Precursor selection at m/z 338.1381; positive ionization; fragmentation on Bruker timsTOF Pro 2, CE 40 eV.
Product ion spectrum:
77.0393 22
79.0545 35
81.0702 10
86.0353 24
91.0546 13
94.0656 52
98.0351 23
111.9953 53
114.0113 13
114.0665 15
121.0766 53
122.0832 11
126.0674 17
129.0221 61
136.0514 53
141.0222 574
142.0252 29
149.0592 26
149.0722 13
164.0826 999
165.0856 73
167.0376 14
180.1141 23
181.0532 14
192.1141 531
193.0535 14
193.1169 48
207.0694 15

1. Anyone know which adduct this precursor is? [M+H]+
2. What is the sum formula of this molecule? C15H20ClN5O2
3. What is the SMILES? CCn1c(C2CC(O)C(CNc3ccc(Cl)cn3)C2)n[nH]c1=O
